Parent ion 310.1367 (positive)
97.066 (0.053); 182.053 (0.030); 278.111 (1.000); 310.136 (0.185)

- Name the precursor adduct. [M+H]+
- Possible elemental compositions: C15H17F2N3O2 (+1.7 ppm), C12H21ClF5N (+3.7 ppm), C14H22ClF2NO2 (-4.2 ppm); 31 CHNOPSFCl formulas within 10 ppm
- What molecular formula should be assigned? C15H17F2N3O2
- Assign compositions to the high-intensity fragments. 278.111 C14H14F2N3O+; 182.053 C8H6F2N3+; 97.066 C6H9O+
- Identify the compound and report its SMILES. C(Nc1ncnc2cc(F)c(F)cc12)C1(OC)CCOCC1
- Give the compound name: 6,7-difluoro-N-[(4-methoxyoxan-4-yl)methyl]quinazolin-4-amine
- Instrument: Bruker timsTOF Pro 2
- Which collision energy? 20 eV
- CCS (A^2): 171.0
